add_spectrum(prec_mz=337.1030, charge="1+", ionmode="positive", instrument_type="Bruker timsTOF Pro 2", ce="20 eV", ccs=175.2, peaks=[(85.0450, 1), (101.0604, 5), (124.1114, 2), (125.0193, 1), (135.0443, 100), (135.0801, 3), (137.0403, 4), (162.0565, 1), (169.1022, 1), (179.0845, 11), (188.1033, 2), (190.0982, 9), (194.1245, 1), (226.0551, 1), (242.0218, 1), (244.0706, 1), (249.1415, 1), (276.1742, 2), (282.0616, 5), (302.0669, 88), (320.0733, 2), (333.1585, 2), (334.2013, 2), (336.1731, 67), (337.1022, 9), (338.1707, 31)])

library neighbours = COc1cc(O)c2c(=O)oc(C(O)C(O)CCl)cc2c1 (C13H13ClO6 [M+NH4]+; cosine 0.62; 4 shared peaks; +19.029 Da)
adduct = [M+NH4]+
candidate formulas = C13H15F2NO4S (+0.6 ppm), C8H11ClFN9O2 (-5.2 ppm), C9H15ClN7O2P (-6.8 ppm), C11H9N7O5 (+8.3 ppm); 65 CHNOPSFCl formulas within 10 ppm
formula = C13H15F2NO4S
precursor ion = C13H19F2N2O4S+
fragments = 302.0669 C13H14F2NO3S+, 135.0443 C8H7O2+
smiles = O=C(O)c1cccc(CNS(=O)(=O)CC2CC(F)(F)C2)c1
